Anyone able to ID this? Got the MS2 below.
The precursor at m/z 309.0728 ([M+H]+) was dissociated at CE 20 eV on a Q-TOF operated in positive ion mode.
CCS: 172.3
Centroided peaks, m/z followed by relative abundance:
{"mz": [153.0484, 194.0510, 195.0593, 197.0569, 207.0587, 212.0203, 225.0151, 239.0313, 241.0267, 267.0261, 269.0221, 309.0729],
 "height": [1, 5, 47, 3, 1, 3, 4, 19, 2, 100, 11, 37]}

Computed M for [M+H]+: 309.0728 - 1.0073 = 308.0655
Mass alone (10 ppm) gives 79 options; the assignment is C14H16N2O2S2, error +0.7 ppm, RDBE 8.
Fragments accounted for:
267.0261 C11H11N2O2S2+, loss of C3H6
239.0313 C10H11N2OS2+, loss of C4H6O
225.0151 C9H9N2OS2+, loss of C5H8O
195.0593 C9H11N2OS+, loss of C5H6OS
194.0510 C9H10N2OS+, loss of C5H7OS
Proposed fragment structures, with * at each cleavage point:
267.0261 *SCC(=O)Nc1nc(-c2cc(C)oc2C)cs1
195.0593 *Nc1nc(-c2cc(C)oc2C)cs1
194.0510 *Nc1nc(-c2cc(C)oc2C)cs1
This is N-[4-(2,5-dimethylfuran-3-yl)-1,3-thiazol-2-yl]-2-(prop-2-en-1-ylsulfanyl)acetamide (C14H16N2O2S2): O=C(CSCC=C)Nc1nc(-c2cc(C)oc2C)cs1
